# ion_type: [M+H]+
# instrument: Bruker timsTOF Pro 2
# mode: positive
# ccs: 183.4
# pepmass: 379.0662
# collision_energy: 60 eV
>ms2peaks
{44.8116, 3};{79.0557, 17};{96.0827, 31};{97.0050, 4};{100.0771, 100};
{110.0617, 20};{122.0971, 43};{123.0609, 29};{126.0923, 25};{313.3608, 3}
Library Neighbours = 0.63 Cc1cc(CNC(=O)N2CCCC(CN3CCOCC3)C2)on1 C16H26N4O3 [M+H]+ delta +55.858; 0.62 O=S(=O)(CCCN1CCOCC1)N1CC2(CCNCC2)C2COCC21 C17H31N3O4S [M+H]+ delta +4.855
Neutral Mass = 378.0572
Candidate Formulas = C10H20ClFN4O4S2 (-2.5 ppm), C15H17Cl2F5O (+3.3 ppm), C15H20Cl2N2O3S (+4.6 ppm); 189 CHNOPSFCl formulas within 10 ppm
Formula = C15H20Cl2N2O3S
Fragments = 126.0923 C7H12NO+, 122.0971 C8H12N+, 110.0617 C6H8NO+, 100.0771 C5H10NO+, 96.0827 C6H10N+
Groups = amide; alcohol; tertiary amine; benzene ring; piperidine; aryl chloride
Smiles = C1(O)(CC(N)=O)CCCN(CCS(=O)c2cc(Cl)ccc2Cl)C1
